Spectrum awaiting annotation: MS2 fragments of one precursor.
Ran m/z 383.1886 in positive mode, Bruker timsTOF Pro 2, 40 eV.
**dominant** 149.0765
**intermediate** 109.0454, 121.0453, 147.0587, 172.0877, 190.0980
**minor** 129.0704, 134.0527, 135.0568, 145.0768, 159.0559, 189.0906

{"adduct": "[M+H]+", "neutral_mass": "382.1805", "precursor_ion": "C21H24FN4O2+", "fragments": "190.0980 C10H12N3O+; 149.0765 C10H10F+; 134.0527 C9H7F+; 129.0704 C10H9+; 121.0453 C8H6F+; 109.0454 C7H6F+", "diagnostic_ions": "109.0454 = fluorobenzyl", "formula": "C21H23FN4O2", "rdbe": "12", "groups": "amide, aniline nitrogen, benzene ring, pyridine, piperazine, aryl fluoride", "smiles": "NC(=O)c1cccnc1N1CCN(C(=O)C2(c3cccc(F)c3)CCC2)CC1"}
